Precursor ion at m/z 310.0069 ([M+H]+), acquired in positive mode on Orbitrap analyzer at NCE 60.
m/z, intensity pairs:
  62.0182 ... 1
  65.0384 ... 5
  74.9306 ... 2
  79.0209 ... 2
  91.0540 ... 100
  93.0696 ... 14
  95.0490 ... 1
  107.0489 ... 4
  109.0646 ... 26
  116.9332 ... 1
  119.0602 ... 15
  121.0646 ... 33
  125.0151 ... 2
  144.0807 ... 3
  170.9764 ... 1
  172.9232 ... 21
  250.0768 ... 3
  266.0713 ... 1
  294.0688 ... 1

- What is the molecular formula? C13H12BrNO3
- What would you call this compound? 5-bromo-N-(2-methoxybenzyl)-2-furamide
- Connectivity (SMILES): COc1ccccc1CNC(=O)c1ccc(Br)o1
